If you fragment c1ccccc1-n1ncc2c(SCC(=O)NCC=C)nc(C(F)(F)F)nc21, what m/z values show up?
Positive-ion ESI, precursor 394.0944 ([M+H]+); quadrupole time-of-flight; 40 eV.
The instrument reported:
strong (>30%): 309.042 [C13H8F3N4S+]
medium (5-30%): 263.054 [C12H6F3N4+] 311.041
weak (<5%): 243.049 269.023 282.031
CCS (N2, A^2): 188.5
